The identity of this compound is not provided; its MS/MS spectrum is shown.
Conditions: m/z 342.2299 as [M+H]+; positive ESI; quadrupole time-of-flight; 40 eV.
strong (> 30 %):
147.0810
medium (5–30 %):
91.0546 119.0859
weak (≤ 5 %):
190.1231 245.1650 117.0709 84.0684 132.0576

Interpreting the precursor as [M+H]+ gives M = 342.2299 - 1.0073, i.e. 341.2226 Da.
Accurate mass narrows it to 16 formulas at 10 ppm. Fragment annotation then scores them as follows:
C16H28FN5O2 -0.2 ppm, 98%
C17H32N3O2P -1.7 ppm, 98%
C11H29ClFN9 +2.3 ppm, 85%
C19H27N5O +3.1 ppm, 100%
C16H31N5OS -6.8 ppm, 98%
With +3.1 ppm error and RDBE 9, C19H27N5O fits the fragments better than the alternatives.
Key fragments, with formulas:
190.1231 C12H16NO+, loss of C7H12N4
147.0810 C10H11O+, loss of C9H17N5
119.0859 C9H11+, loss of C10H17N5O
91.0546 C7H7+, loss of C12H21N5O; benzyl/tropylium
Structure: CCc1nc(CN2CCN(C(=O)c3ccc(C(C)C)cc3)CC2)n[nH]1 (C19H27N5O).
